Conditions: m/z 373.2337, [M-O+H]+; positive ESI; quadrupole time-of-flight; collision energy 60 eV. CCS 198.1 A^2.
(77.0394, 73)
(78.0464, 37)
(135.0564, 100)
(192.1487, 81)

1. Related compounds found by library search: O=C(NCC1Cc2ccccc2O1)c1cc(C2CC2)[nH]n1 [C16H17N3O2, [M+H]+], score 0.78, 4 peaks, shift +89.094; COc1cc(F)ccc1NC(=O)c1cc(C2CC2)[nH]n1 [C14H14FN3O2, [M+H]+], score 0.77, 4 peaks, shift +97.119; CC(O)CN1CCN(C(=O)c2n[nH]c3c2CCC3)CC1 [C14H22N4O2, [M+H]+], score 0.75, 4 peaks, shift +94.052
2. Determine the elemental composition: C19H28N6O3
3. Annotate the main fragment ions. 192.1487 C11H18N3+; 135.0564 C7H7N2O+; 77.0394 C6H5+
4. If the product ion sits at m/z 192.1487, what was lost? C8H11N3O2
5. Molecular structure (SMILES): Cc1noc(C(C)N2CCN(C(=O)NCc3ccnc(OC(C)C)c3)CC2)n1
